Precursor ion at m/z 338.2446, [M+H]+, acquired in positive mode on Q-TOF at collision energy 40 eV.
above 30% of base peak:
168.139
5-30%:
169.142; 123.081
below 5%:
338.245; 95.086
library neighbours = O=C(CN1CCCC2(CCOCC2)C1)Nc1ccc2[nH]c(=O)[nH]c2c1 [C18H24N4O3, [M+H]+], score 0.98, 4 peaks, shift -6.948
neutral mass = 337.2365
candidate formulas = C18H31N3O3 (+2.3 ppm), C16H28FN7 (-5.0 ppm), C23H31NO (-9.6 ppm); 16 CHNOPSFCl formulas within 10 ppm
formula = C18H31N3O3
smiles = CC(=O)NC1CCCN(C(=O)CN2CCCC3(CCOCC3)C2)C1
name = N-[1-(2-{9-oxa-2-azaspiro[5.5]undecan-2-yl}acetyl)piperidin-3-yl]acetamide
